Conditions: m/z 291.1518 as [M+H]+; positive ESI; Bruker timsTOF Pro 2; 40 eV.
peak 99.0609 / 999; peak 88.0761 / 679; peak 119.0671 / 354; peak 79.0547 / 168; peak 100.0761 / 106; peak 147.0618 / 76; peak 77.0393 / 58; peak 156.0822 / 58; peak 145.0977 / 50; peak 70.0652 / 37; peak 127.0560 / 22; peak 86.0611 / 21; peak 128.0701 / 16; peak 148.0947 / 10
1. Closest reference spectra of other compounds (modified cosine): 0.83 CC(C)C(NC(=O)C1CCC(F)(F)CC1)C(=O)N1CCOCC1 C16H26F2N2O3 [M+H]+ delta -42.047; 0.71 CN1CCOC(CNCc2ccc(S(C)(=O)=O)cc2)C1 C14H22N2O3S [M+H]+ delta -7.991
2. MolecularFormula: C13H20F2N2O3
3. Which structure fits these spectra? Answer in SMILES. O=C(NCC(=O)N1CCOCC1)C1CCC(F)(F)CC1
